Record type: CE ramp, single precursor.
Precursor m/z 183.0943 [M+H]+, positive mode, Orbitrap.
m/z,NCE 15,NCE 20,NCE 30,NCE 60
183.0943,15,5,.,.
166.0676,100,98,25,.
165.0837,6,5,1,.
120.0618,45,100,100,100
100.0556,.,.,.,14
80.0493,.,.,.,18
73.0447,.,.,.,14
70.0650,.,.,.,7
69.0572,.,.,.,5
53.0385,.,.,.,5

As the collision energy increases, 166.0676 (C6H10F2NO2+) gives way to 120.0618 (C5H8F2N+) as the dominant ion.
Question: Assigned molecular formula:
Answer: C6H12F2N2O2
Question: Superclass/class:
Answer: Carboxylic acids and derivatives / Amino acids, peptides, and analogues
Question: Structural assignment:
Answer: NCCCC(N)(C(=O)O)C(F)F
Question: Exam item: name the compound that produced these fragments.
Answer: Eflornithine
